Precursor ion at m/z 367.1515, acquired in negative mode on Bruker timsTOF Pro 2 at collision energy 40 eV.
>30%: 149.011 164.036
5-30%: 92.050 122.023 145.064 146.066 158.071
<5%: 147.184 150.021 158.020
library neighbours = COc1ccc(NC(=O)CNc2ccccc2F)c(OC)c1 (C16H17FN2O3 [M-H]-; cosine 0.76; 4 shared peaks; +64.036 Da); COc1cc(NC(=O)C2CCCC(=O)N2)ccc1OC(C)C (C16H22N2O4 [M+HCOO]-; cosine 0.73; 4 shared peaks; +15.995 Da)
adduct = [M-H]-
formula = C18H20N6O3
fragments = 164.036 C8H6NO3-, 92.050 C6H6N-
rdbe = 12
smiles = COc1ccc(NC(=O)CNc2cccc(-n3nnnc3C)c2)cc1OC
